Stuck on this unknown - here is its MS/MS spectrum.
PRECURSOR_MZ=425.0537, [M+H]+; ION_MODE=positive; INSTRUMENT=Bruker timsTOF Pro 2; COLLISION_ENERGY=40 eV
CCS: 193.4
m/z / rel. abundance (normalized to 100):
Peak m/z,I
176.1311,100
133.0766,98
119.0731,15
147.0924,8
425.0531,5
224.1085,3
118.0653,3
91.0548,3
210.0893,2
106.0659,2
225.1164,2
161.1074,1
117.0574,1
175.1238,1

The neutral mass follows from [M+H]+ as 425.0537 - 1.0073 = 424.0464 Da.
The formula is C18H21BrN2O3S (+1.9 ppm, RDBE 9).
Identify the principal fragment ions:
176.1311 C11H16N2+, loss of C7H6BrO3S
147.0924 C9H11N2+, loss of C9H11BrO3S
133.0766 C8H9N2+, loss of C10H13BrO3S
119.0731 C8H9N+, loss of C10H13BrNO3S
118.0653 C8H8N+, loss of C10H14BrNO3S
Compound: 3-bromo-5-methoxy-N-(2-propyl-2,3-dihydro-1H-isoindol-4-yl)benzene-1-sulfonamide. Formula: C18H21BrN2O3S. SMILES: C(CC)N1Cc2cccc(NS(=O)(=O)c3cc(Br)cc(OC)c3)c2C1.
